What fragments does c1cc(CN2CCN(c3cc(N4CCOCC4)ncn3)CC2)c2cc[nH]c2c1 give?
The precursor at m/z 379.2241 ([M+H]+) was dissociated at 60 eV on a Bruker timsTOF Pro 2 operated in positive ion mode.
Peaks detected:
[77.0397, 4] C6H5+
[103.0550, 7]
[130.0659, 100] C9H8N+
[163.0986, 2] C8H11N4+
[206.1406, 2] C10H16N5+
[207.1250, 14] C10H15N4O+
[250.1666, 6] C12H20N5O+
